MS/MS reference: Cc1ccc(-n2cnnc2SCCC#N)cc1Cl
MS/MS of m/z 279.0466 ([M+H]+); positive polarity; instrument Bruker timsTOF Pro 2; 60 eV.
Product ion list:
ProductMz	Intensity [%]	Annotation
77.038	35	C6H5+
89.039	40	C7H5+
90.046	17	C7H6+
91.054	60	C7H7+
99.000	19
104.050	29
106.066	73
121.011	21
125.016	59	C7H6Cl+
131.061	100
140.027	54
141.034	22
167.038	94
